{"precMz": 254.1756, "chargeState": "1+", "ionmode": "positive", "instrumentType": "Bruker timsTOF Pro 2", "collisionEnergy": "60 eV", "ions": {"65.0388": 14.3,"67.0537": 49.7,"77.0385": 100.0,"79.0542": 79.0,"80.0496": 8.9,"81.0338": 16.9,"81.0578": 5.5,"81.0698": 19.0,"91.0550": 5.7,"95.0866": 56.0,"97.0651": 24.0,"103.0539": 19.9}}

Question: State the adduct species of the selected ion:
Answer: [M+H]+
Question: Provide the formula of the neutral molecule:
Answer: C14H23NO3
Question: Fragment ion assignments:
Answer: 103.0539 C8H7+, 97.0651 C6H9O+, 95.0866 C7H11+, 81.0698 C6H9+, 81.0338 C5H5O+, 79.0542 C6H7+, 77.0385 C6H5+, 67.0537 C5H7+
Question: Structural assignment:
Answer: CC1OCCC1(O)CNC(=O)C1CC12CCCC2
Question: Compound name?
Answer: N-[(3-hydroxy-2-methyloxolan-3-yl)methyl]spiro[2.4]heptane-1-carboxamide
